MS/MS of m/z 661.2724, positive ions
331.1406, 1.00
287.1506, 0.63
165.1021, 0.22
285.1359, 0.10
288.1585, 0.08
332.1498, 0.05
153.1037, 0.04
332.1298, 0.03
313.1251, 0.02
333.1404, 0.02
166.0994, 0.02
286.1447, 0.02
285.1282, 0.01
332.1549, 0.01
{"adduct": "[2M+H]+", "formula": "C16H18N4O4", "precursor_ion": "C32H37N8O8+", "smiles": "CCc1n[nH]c(=O)c(CNC(=O)c2cc(C(=O)O)ccn2)c1CC", "instrument": "Bruker timsTOF Pro 2", "collision_energy": "40 eV", "ccs": "257.4"}
